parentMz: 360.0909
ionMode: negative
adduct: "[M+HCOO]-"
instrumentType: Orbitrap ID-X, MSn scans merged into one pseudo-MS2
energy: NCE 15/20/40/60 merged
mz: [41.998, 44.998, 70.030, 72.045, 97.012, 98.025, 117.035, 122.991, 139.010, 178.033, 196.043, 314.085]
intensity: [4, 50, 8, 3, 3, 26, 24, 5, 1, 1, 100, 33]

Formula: C17H17NO3S
Smiles: OC(C)(CNC(=O)Cc1ccsc1)c1cc2ccccc2o1
